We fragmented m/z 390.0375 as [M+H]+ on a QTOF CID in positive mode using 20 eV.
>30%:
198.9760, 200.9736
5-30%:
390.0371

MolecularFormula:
C15H20BrNO4S
In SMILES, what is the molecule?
COc1ccc(Br)cc1CN(C)C(=O)CC1CCS(=O)(=O)C1
